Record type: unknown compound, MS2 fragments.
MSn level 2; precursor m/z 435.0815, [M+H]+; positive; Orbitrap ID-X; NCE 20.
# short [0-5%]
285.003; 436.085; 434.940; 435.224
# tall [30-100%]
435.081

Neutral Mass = 434.0742
Precursor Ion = C22H20BrN4O+
Fragments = 285.003 C14H10BrN2+
Formula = C22H19BrN4O
Rdbe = 15
Groups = amide; benzene ring; pyridine; imidazole; aryl bromide
Name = 3-[2-(4-BROMOPHENYL)IMIDAZO[1,2-A]PYRIDIN-3-YL]-N-[(PYRIDIN-3-YL)METHYL]PROPANAMIDE
Smiles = O=C(CCc1c(-c2ccc(Br)cc2)nc2ccccn12)NCc1cccnc1
